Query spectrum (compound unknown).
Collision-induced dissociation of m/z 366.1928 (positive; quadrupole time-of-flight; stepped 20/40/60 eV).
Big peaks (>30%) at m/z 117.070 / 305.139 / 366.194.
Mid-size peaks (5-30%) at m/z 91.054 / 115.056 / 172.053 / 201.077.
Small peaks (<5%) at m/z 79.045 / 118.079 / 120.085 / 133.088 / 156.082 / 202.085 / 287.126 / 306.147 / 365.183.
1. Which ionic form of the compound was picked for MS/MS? [M+H]+
2. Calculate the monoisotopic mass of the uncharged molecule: 365.1852
3. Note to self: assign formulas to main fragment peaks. 172.053 C9H6N3O+; 91.054 C7H7+
4. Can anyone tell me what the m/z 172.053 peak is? C9H6N3O+
5. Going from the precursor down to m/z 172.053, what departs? C11H18N2O
6. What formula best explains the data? C20H23N5O2
7. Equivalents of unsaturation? 12
8. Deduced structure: Cc1cc(C(=O)N2CCN(c3ncccn3)CC2)c(C)n1Cc1ccco1
9. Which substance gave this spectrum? 2-(4-{1-[(furan-2-yl)methyl]-2,5-dimethyl-1H-pyrrole-3-carbonyl}piperazin-1-yl)pyrimidine
